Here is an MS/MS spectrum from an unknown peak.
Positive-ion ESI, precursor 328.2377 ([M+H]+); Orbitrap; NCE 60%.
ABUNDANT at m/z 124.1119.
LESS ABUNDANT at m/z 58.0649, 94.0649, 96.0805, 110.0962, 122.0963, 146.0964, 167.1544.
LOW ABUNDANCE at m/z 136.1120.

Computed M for [M+H]+: 328.2377 - 1.0073 = 327.2304
Formula: C20H29N3O, -2.0 ppm, RDBE 8 (one of 5 candidates at 5 ppm).
The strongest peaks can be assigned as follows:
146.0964 C10H12N+, loss of C10H18N2O
124.1119 C8H14N+, loss of C12H16N2O
122.0963 C8H12N+, loss of C12H18N2O
94.0649 C6H8N+, loss of C14H22N2O
58.0649 C3H8N+, loss of C17H22N2O
This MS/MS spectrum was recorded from CN1CCCC2(CCN(CC(=O)Nc3ccc4c(c3)CCC4)C2)C1, which has the formula C20H29N3O.
